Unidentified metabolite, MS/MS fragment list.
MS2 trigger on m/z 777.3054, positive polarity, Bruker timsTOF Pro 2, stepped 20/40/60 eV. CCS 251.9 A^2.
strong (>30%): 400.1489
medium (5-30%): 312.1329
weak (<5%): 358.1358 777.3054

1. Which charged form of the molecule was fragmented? [2M+Na]+
2. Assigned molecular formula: C18H23N3O6
3. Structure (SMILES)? CNC(=O)c1cccc(C(=O)N2CCOC(CN(CC(=O)O)C(C)=O)C2)c1
4. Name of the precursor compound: 2-[N-({4-[3-(methylcarbamoyl)benzoyl]morpholin-2-yl}methyl)acetamido]acetic acid
